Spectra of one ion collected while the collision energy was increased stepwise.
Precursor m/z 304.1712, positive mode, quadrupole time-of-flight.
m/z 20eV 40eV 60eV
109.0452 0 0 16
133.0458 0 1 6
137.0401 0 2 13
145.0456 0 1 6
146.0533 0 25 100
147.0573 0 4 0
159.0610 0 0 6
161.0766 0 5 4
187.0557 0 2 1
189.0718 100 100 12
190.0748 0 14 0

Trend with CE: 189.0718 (C12H10FO+) dominant early, 146.0533 (C10H7F+) dominant late.
Precursor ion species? [M+H]+. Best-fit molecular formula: C18H22FNO2. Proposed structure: Cc1cc(F)ccc1-c1ccc(CN2CC(C)C(CO)C2)o1. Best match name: [(3S,4S)-1-{[5-(4-fluoro-2-methylphenyl)furan-2-yl]methyl}-4-methylpyrrolidin-3-yl]methanol.
